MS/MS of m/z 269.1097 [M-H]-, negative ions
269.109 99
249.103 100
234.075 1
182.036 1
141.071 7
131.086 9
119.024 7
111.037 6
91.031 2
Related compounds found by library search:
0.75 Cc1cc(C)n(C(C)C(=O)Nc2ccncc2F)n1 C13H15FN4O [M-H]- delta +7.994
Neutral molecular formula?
C16H15FN2O
Which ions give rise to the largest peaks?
249.103 C16H13N2O-; 141.071 C11H9-; 131.086 C10H11-; 119.024 C6H3N2O-; 111.037 C5H4FN2-
Which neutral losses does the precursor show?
FH (hydrogen fluoride) to 249.103
Proposed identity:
2-cyclopropyl-N-(3-fluoropyridin-4-yl)-2-phenylacetamide
Which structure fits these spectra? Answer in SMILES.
O=C(Nc1ccncc1F)C(c1ccccc1)C1CC1
MS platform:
Bruker timsTOF Pro 2
Energy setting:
stepped 20/40/60 eV
Collision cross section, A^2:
165.5
